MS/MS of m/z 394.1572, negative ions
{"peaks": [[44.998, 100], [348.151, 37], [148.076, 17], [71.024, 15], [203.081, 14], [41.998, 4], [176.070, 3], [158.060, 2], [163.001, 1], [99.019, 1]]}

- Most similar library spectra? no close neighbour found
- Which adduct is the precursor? [M+HCOO]-
- Possible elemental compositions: C13H22ClF2N7 (-0.9 ppm), C18H21F2N3O2 (-3.4 ppm), C16H29ClNO3P (+4.7 ppm); 27 CHNOPSFCl formulas within 5 ppm
- What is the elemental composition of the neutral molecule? C18H21F2N3O2
- Fragment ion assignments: 348.151 C18H20F2N3O2-; 148.076 C9H10NO-; 71.024 C2H3N2O-
- Neutral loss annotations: CH2O2 (formic acid from the adduct) to 348.151
- Are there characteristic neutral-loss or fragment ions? 41.998 = cyanate
- Substructures: amide; benzene ring
- Annotated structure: O=C(CCc1ccccc1)NCc1nc(C2CCC(F)(F)CC2)no1
- MS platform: Orbitrap ID-X
- Which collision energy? NCE 20%
